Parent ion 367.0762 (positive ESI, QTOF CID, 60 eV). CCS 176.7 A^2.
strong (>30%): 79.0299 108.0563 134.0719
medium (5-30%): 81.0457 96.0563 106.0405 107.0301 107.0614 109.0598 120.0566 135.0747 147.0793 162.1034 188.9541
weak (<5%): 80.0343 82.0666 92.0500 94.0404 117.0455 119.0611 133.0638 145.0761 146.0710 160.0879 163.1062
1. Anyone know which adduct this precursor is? [M+NH4]+
2. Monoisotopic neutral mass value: 349.0426
3. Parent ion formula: C15H20BrN4O2+
4. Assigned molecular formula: C15H16BrN3O2
5. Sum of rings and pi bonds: 9
6. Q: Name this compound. 3-bromo-N-[3-(1H-imidazol-2-yl)oxolan-3-yl]-2-methylbenzamide
7. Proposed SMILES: Cc1c(Br)cccc1C(=O)NC1(c2ncc[nH]2)CCOC1
